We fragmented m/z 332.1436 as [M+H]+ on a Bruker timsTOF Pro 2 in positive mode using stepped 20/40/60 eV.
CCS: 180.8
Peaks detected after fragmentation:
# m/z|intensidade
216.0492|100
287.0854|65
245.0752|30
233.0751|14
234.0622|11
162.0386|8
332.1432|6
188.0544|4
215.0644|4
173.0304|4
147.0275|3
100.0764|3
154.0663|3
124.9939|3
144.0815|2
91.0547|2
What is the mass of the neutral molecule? 331.1354
Composition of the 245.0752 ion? C13H13N2OS+
What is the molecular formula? C17H21N3O2S
Predicted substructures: amide; benzene ring; thiazole
Translate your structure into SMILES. CN(C)C(=O)CCNC(=O)c1csc(CCc2ccccc2)n1
